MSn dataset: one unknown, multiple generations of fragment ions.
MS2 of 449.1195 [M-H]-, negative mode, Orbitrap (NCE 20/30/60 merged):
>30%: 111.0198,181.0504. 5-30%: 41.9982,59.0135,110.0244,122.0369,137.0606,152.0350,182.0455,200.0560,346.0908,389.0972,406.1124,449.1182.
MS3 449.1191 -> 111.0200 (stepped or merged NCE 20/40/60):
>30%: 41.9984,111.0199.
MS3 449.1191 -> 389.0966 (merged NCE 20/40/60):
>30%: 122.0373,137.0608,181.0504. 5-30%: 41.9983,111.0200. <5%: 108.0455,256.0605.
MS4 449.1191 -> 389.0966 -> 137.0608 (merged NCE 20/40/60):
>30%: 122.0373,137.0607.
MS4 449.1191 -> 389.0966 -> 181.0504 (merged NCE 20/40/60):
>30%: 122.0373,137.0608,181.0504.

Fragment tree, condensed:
C20H21N2O10- -(C16H18O8)-> C4H3N2O2-
C20H21N2O10- -(C2H4O2)-> C18H17N2O8- -(C10H8N2O6)-> C8H9O2-
C20H21N2O10- -(C2H4O2)-> C18H17N2O8- -(C9H8N2O4)-> C9H9O4-
{"formula": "C20H22N2O10", "class": "Nucleosides, nucleotides, and analogues > Pyrimidine nucleosides", "np_class": "Carbohydrates > Nucleosides", "smiles": "COc1cc(O)cc(C)c1C(=O)OC1C(CO)OC(n2ccc(=O)[nH]c2=O)C1OC(C)=O", "name": "kipukasin B"}
